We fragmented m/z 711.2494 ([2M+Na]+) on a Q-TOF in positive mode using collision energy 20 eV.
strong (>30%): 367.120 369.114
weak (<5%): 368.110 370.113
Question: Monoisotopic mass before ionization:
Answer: 344.1303
Question: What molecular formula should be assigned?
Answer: C16H22ClFN2O3
